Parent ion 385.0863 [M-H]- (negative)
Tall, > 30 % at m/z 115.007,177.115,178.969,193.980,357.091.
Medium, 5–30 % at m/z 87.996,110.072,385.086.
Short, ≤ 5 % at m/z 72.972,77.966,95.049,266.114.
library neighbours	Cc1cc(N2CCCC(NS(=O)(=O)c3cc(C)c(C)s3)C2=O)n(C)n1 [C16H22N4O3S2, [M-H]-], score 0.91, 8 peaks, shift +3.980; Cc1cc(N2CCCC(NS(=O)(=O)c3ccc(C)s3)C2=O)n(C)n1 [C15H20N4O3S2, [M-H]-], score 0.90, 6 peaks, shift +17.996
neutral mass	386.0928
formula	C14H19ClN6O3S
smiles	Cc1cc(N2CCCC(NS(=O)(=O)c3c(Cl)cnn3C)C2=O)n(C)n1
instrument	Bruker timsTOF Pro 2
collision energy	40 eV
ccs	185.0
